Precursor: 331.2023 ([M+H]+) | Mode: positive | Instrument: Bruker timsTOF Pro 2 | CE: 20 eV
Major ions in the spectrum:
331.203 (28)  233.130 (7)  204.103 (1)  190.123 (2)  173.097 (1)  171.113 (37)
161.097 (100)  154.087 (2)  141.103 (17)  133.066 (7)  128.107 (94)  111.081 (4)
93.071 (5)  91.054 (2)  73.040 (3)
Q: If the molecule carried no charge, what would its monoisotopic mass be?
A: 330.1943
Q: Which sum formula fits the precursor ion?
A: C19H27N2O3+
Q: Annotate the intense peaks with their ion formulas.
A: 171.113 C8H15N2O2+, 161.097 C11H13O+, 141.103 C7H13N2O+, 133.066 C9H9O+, 128.107 C7H14NO+
Q: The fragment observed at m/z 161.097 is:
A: C11H13O+
Q: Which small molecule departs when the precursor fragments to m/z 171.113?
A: C11H12O
Q: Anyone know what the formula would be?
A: C19H26N2O3
Q: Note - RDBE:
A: 8
Q: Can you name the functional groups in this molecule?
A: methoxy; urea; benzene ring
Q: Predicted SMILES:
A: C=CC1OCCC1CNC(=O)NC1(c2cccc(OC)c2)CCC1
